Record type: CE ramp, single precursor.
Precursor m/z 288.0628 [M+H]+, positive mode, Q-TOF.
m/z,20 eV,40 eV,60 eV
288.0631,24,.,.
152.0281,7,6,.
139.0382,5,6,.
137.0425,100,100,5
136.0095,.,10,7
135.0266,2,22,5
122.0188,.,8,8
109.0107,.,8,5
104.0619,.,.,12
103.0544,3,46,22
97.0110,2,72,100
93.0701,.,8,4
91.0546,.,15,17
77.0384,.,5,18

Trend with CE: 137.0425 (C8H9S+) dominant early, 97.0110 (C5H5S+) dominant late.
fragments	137.0425 C8H9S+, 135.0266 C8H7S+, 97.0110 C5H5S+
formula	C14H13N3S2
name	N-[cyclopropyl(thiophen-2-yl)methyl]thieno[2,3-d]pyrimidin-4-amine
smiles	c1csc(C(Nc2ncnc3sccc23)C2CC2)c1
